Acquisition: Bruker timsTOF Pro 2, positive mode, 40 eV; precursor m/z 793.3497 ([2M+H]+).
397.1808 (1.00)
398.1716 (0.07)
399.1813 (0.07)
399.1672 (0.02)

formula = C19H28N2O5S
